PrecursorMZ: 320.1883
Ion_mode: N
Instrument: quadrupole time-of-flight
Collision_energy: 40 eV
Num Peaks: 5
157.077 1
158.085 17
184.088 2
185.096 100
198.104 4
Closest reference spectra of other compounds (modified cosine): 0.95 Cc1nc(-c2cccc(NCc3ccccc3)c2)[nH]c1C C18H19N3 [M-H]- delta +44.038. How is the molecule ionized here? [M-H]-. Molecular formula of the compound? C19H23N5. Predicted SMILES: Cc1nc(-c2cccc(NCc3cn(C)nc3C3CC3)c2)[nH]c1C.
